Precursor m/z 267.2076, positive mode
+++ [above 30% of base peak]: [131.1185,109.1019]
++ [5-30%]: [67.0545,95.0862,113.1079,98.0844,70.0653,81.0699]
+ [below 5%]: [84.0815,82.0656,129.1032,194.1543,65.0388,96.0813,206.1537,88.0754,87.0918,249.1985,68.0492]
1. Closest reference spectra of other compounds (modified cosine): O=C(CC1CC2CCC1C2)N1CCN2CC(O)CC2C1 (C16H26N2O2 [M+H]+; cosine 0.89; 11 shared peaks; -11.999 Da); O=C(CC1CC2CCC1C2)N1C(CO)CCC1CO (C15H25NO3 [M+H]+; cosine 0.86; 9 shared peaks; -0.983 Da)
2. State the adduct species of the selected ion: [M+H]+
3. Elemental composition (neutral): C15H26N2O2
4. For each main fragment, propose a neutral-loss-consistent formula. 131.1185 C6H15N2O+; 113.1079 C6H13N2+; 109.1019 C8H13+; 95.0862 C7H11+; 67.0545 C5H7+
5. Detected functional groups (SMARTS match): amide; alcohol; tertiary amine; piperazine
6. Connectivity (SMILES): C1C(CO)N(C(=O)CC2CC3CCC2C3)CCN1C
7. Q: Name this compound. 2-{bicyclo[2.2.1]heptan-2-yl}-1-[2-(hydroxymethyl)-4-methylpiperazin-1-yl]ethan-1-one
8. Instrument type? Bruker timsTOF Pro 2
9. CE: 40 eV
10. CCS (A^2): 171.3
